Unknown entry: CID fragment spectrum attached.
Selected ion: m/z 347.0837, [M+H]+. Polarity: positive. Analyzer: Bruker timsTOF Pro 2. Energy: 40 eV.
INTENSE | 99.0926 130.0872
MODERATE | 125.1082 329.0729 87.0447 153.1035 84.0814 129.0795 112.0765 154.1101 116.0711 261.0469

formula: C14H19ClN2O4S
smiles: O=C(O)CCCN1CCN(S(=O)(=O)c2ccc(Cl)cc2)CC1
name: 4-[4-(4-chlorobenzenesulfonyl)piperazin-1-yl]butanoic acid
